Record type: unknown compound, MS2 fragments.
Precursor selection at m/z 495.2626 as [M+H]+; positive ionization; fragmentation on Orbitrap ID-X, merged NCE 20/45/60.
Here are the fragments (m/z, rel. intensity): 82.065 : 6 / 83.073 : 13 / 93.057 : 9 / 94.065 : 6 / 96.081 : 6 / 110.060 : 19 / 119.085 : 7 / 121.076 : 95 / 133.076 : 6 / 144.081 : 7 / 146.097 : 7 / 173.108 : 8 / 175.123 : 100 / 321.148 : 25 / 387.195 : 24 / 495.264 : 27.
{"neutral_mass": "494.2543", "precursor_ion": "C28H31N8O+", "fragments": "387.195 C22H23N6O+; 321.148 C17H17N6O+; 175.123 C11H15N2+; 173.108 C11H13N2+; 146.097 C10H12N+; 121.076 C7H9N2+; 93.057 C6H7N+; 83.073 C5H9N+", "formula": "C28H30N8O", "smiles": "c1cncc(CN2CCC(n3ncc4c(N5CCOCC5)nc(-c5ccc6[nH]ccc6c5)nc43)CC2)c1"}
